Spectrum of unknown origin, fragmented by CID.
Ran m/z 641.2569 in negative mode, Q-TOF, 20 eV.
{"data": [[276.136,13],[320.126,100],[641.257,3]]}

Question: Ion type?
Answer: [2M-H]-
Question: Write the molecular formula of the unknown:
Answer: C15H19N3O5
Question: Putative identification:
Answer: 5-{[1-(3-tert-butyl-1,2,4-oxadiazol-5-yl)ethyl]carbamoyl}-3-methylfuran-2-carboxylic acid
Question: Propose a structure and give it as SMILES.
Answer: Cc1cc(C(=O)NC(C)c2nc(C(C)(C)C)no2)oc1C(=O)O
